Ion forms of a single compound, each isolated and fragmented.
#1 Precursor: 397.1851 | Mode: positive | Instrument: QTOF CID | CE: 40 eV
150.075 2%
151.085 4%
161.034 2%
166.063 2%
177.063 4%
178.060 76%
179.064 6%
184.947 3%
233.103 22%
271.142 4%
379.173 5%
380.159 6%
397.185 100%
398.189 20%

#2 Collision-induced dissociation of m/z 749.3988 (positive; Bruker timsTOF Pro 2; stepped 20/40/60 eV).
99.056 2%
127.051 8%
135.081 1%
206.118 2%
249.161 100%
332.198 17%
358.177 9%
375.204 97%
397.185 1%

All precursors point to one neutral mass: 374.1959 from 397.1851 as [M+Na]+; 374.1958 from 749.3988 as [2M+H]+.
Which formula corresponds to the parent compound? C19H26N4O4
Major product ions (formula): from the [M+Na]+ precursor, 380.159 C19H23N3NaO4+; 379.173 C19H24N4NaO3+; 233.103 C11H13N4O2+; 178.060 C6H9N3NaO2+; 151.085 C6H12N2NaO+
Can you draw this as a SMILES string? Cc1cc(C)cc(OCC(=O)N2CCN(C(=O)C3(NC(N)=O)CC3)CC2)c1
